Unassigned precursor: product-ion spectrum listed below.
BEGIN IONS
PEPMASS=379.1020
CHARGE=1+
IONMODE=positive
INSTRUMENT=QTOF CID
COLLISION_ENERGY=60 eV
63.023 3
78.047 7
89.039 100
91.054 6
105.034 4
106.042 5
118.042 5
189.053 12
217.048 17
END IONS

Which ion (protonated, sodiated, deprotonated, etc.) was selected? [M+H]+. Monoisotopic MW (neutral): 378.0940. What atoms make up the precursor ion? C17H14F3N4O3+. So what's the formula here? C17H13F3N4O3. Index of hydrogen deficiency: 12. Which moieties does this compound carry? ester; benzene ring; trifluoromethyl. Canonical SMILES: c1(OC(=O)c2ccc(COCC(F)(F)F)cc2)ccc(-n2cnnn2)cc1.
